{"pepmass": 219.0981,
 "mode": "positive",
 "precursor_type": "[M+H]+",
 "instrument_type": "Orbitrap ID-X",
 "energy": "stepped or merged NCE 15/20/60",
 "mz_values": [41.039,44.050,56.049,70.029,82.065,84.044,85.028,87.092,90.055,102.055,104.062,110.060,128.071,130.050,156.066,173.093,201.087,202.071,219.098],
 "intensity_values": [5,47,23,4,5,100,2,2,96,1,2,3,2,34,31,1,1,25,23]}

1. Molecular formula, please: C8H14N2O5
2. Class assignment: Amino acids, peptides, and analogues
3. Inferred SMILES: CC(NC(=O)CCC(N)C(=O)O)C(=O)O
4. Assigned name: Gamma-Glutamylalanine
